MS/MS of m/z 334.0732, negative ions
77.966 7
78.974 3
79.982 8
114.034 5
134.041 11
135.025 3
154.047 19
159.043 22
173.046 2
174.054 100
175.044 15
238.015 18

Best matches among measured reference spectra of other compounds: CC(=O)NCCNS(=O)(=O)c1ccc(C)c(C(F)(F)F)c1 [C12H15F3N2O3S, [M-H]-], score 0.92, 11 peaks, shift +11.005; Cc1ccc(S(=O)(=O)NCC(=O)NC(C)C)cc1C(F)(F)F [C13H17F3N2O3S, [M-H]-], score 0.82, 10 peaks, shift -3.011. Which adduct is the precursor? [M-H]-. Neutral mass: 335.0803. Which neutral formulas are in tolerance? C14H16F3NO3S (+0.5 ppm), C12H11ClFN9 (-1.6 ppm), C9H14FN7O4S (-2.2 ppm), C16H17NO5S (-6.8 ppm), C11H16Cl2FN7 (-7.0 ppm); 83 CHNOPSFCl formulas within 10 ppm. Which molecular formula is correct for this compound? C14H16F3NO3S. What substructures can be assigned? alcohol; sulfonamide; benzene ring; trifluoromethyl. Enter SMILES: O=S(=O)(NC1C=CC(CO)C1)c1ccc(C)c(C(F)(F)F)c1. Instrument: Bruker timsTOF Pro 2. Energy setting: 60 eV. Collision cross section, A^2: 170.8.
